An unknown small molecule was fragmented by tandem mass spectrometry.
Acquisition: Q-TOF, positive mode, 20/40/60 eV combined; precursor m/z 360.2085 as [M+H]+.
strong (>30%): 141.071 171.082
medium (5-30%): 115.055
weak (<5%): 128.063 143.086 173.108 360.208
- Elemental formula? C23H25N3O
- Assigned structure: COc1ccc2ccccc2c1CNC(c1nc2ccccc2[nH]1)C(C)C
